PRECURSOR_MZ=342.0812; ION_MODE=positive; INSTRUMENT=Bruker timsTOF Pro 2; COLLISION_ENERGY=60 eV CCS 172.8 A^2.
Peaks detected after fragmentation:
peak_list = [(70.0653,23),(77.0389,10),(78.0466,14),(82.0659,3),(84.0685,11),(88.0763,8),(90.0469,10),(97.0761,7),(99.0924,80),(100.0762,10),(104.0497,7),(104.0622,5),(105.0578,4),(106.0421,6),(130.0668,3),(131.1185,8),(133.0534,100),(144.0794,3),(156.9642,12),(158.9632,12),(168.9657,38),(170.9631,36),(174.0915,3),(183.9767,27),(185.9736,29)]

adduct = [M+H]+
formula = C14H20BrN3O2
smiles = NC(=O)C(c1ccc(Br)cc1)N1CCN(CCO)CC1
